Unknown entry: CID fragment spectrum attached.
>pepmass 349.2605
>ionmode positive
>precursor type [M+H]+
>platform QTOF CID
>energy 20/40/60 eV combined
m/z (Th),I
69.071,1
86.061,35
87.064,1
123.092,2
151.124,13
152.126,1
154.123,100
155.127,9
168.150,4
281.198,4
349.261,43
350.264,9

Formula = C19H32N4O2
Smiles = Cc1nn(C)c(C)c1CC(C)NC(=O)C1COCCN1C1CCCC1
